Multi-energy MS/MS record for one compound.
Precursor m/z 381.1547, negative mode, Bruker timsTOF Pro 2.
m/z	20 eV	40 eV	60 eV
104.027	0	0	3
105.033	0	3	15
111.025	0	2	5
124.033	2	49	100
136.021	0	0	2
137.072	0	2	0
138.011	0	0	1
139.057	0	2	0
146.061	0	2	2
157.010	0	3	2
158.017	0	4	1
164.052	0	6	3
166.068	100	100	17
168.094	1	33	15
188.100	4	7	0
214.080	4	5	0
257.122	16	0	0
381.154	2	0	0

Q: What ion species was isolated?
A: [M-H]-
Q: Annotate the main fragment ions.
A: 257.122 C11H15F2N4O-, 168.094 C8H11FN3-, 166.068 C9H9FNO-, 105.033 C7H5O-
Q: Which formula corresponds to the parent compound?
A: C18H21F3N4O2
Q: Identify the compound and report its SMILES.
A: CC(C)Cn1cc(NC(=O)N2CCOc3cc(F)ccc3C2)c(C(F)F)n1
